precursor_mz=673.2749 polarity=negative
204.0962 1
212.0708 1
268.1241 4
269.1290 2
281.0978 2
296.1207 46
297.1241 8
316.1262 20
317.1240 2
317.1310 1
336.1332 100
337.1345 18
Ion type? [2M-H]-
Molecular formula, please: C17H18F3N3O
Precursor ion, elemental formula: C34H35F6N6O2-
Key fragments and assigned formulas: 336.1332 C17H17F3N3O-; 316.1262 C17H16F2N3O-; 296.1207 C17H15FN3O-
Tentative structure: Cc1cc(C)n(-c2ccc(NC(=O)C3(C)CC(F)(F)C3)cc2F)n1
MS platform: Bruker timsTOF Pro 2
Collision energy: 20/40/60 eV combined
CCS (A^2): 255.3
